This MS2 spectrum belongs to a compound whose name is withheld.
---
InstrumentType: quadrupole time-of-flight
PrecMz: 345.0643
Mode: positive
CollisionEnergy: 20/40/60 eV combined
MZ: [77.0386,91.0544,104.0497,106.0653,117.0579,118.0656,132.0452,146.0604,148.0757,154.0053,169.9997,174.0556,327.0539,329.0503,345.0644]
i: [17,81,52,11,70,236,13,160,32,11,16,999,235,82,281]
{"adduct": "[M+H]+", "formula": "C17H13ClN2O4", "smiles": "O=C1CCc2cc(C(=O)Nc3ccc(Cl)c(C(=O)O)c3)ccc2N1"}
